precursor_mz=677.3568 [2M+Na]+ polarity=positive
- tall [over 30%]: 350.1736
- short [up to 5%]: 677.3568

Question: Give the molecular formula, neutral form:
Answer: C20H25NO3
Question: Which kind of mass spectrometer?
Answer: Bruker timsTOF Pro 2
Question: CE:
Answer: 20/40/60 eV combined
Question: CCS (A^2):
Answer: 272.2
